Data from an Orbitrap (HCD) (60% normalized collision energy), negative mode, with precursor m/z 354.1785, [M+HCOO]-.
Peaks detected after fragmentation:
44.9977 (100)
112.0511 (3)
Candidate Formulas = C14H23N5O3 (+0.7 ppm), C12H25F2N5S (+1.4 ppm), C13H27NO7 (+5.0 ppm); 7 CHNOPSFCl formulas within 5 ppm
Formula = C14H23N5O3
Fragments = 112.0511 C4H6N3O-
Smiles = C(OC)c1cn(C2CCN(C(=O)NC3CCOCC3)C2)nn1
